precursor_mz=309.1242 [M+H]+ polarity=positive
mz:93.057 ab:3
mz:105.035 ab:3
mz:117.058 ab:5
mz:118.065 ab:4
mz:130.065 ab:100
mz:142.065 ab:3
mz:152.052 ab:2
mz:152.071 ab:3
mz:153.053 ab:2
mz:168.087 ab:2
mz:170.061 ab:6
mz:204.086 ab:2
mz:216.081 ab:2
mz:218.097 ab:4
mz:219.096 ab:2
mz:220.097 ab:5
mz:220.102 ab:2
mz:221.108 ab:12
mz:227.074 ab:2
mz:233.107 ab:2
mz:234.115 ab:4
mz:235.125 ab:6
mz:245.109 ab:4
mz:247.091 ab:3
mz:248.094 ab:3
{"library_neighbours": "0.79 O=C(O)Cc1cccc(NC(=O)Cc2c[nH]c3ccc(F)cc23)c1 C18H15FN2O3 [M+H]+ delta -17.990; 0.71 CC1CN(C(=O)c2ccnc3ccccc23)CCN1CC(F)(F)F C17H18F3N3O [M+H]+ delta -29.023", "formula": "C18H16N2O3", "groups": "carboxylic acid, amide, benzene ring, indole", "smiles": "O=C(O)Cc1cccc(NC(=O)Cc2c[nH]c3ccccc23)c1", "instrument": "Bruker timsTOF Pro 2", "collision_energy": "40 eV", "ccs": "173.3"}
